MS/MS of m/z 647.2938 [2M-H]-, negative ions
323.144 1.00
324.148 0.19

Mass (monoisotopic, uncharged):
324.1508
Which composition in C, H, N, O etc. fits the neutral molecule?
C16H24N2O3S
Instrument:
Bruker timsTOF Pro 2
Which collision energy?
40 eV
Collision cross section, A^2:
254.0
